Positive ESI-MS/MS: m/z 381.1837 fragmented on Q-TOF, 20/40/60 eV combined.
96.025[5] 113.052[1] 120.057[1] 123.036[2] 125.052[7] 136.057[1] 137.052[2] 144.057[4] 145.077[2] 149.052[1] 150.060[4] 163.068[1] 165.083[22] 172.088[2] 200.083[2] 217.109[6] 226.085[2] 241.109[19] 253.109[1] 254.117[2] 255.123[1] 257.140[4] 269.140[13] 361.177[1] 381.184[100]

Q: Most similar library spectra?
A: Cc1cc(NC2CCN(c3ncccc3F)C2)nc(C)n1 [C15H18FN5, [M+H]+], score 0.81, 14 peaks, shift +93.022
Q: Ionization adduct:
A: [M+H]+
Q: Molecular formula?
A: C20H21FN6O
Q: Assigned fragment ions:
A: 269.140 C15H17N4O+; 241.109 C13H13N4O+; 165.083 C9H10FN2+
Q: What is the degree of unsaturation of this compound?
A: 13
Q: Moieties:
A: pyridine; pyrrolidine; pyrimidine; aryl fluoride
Q: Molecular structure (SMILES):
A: CCc1cc(=O)[nH]c(-c2ccc(NC3CCN(c4ncccc4F)C3)nc2)n1
Q: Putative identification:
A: 6-ethyl-2-(6-{[1-(3-fluoropyridin-2-yl)pyrrolidin-3-yl]amino}pyridin-3-yl)-3,4-dihydropyrimidin-4-one
